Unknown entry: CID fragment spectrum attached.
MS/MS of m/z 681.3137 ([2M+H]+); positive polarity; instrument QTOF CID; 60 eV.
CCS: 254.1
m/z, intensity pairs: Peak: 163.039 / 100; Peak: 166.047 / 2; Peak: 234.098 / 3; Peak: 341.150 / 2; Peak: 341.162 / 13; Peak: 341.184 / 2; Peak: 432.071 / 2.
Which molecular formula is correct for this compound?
C18H20N4O3
Putative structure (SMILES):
O=C(c1cccc2c1OCCO2)N1CCC(Nc2cccnn2)CC1
Q: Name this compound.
N-[1-(2,3-dihydro-1,4-benzodioxine-5-carbonyl)piperidin-4-yl]pyridazin-3-amine
